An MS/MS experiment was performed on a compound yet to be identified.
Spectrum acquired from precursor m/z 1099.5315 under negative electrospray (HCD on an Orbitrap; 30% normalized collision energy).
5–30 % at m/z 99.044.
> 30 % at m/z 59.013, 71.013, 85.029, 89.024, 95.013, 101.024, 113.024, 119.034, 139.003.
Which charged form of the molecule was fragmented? [M-H]-
Formula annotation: C54H84O23
SMILES: CC(=O)OC(C)C(C)C(=O)OCC12C3CC4(C)C(=CCC5C6(C)CCC(OC7OC(C(=O)O)C(OC8OC(CO)C(O)C(O)C8O)C(O)C7OC7OCC(O)C(O)C7O)C(C)(CO)C6CCC54C)C1CC(C)(C)C(O3)C2O
Name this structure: Sodium aescinate
